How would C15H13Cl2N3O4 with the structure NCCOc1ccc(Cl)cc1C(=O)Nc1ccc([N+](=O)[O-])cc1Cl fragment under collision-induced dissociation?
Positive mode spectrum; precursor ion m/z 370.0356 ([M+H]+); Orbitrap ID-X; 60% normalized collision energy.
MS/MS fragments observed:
42.0339 ... 3 = C2H4N+ | 44.0496 ... 65 = C2H6N+ | 46.0288 ... 10 = CH4NO+ | 70.0287 ... 10 | 91.0542 ... 3 | 125.0153 ... 100 = C7H6Cl+ | 127.0309 ... 2 = C7H8Cl+ | 153.0102 ... 44 = C8H6ClO+ | 154.9895 ... 16 = C7H4ClO2+ | 156.0085 ... 2 | 180.0213 ... 10 = C9H7ClNO+ | 198.0319 ... 4 = C9H9ClNO2+
